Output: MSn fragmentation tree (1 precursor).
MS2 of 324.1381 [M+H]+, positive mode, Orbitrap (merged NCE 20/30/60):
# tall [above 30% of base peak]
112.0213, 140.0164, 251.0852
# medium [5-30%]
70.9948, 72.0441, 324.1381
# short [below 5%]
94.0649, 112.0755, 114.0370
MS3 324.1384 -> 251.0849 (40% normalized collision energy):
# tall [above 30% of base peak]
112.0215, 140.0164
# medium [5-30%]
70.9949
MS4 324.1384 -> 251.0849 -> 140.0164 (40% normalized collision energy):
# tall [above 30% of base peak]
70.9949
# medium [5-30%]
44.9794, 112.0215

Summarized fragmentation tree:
C15H22N3O3S+ -(C3H7NO)-> C12H15N2O2S+ -(C6H9NO)-> C6H6NOS+
- Candidate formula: C15H21N3O3S
- Structural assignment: Cc1nc(C)c(C(=O)N2C(C(=O)N(C)C)CC3OCCC32)s1
